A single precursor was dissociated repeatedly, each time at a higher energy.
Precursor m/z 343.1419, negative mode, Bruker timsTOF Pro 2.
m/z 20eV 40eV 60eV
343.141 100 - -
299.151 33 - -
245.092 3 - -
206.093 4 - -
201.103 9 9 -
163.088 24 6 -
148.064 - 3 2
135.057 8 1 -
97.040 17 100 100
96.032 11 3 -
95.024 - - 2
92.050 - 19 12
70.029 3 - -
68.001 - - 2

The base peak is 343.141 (C17H19N4O4-) when the collision energy is low and 97.040 (C4H5N2O-) when it is high.
adduct: [M-H]-
fragments: 299.151 C16H19N4O2-, 163.088 C9H11N2O-, 97.040 C4H5N2O-, 92.050 C6H6N-
formula: C17H20N4O4
smiles: C1CCCC1(NC(=O)c1ccc(C(=O)O)c(C)n1)c1noc(CC)n1
